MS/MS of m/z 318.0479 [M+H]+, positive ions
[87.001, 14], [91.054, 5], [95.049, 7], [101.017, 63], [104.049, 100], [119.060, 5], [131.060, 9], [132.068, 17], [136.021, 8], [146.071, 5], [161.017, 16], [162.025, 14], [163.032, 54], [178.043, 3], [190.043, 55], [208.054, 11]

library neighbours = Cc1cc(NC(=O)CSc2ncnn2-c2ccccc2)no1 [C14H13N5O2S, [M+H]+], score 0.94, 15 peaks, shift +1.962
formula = C13H11N5OS2
precursor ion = C13H12N5OS2+
fragments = 190.043 C9H8N3S+; 161.017 C8H5N2S+; 146.071 C8H8N3+; 101.017 C3H5N2S+
groups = amide; thioether; benzene ring; thiazole
smiles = O=C(CSc1ncn(-c2ccccc2)n1)Nc1nccs1
instrument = Orbitrap ID-X
collision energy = NCE 60%
